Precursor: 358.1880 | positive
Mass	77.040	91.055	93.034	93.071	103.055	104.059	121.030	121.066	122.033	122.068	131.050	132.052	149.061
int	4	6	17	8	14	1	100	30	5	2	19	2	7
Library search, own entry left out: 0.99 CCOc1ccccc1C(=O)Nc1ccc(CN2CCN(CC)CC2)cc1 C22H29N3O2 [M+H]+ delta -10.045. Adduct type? [M+H]+. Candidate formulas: C13H26F3N5OS (-0.8 ppm), C10H25ClFN9O2 (+1.0 ppm), C18H23N5O3 (+1.8 ppm), C23H23N3O (-9.5 ppm); 46 CHNOPSFCl formulas within 10 ppm. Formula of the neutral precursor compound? C18H23N5O3. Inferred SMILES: CCOc1ccccc1C(=O)N1CCCC1C(=O)NCc1nncn1C. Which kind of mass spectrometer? Bruker timsTOF Pro 2. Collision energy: 60 eV. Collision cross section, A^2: 182.0.
